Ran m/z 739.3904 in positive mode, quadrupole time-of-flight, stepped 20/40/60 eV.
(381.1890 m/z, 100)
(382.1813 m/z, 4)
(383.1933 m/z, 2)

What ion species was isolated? [2M+Na]+
Provide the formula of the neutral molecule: C19H26N4O3
